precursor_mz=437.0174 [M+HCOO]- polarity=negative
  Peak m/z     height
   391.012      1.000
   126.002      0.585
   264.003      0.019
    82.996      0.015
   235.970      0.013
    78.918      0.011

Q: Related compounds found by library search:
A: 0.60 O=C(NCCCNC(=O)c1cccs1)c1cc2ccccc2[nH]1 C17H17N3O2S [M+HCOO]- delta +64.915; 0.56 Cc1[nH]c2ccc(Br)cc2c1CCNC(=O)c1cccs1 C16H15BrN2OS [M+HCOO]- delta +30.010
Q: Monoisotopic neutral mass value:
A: 392.0194
Q: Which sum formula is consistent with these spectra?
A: C17H17BrN2O2S
Q: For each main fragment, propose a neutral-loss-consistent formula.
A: 391.012 C17H16BrN2O2S-, 126.002 C5H4NOS-
Q: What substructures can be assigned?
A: amide, benzene ring, thiophene, aryl bromide
Q: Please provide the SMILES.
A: NC(=O)c1csc(C(=O)NC(c2ccc(Br)cc2)C2CCC2)c1
Q: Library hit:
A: N2-[(4-bromophenyl)(cyclobutyl)methyl]thiophene-2,4-dicarboxamide
Q: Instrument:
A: Bruker timsTOF Pro 2
Q: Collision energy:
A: stepped 20/40/60 eV
Q: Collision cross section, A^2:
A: 196.2
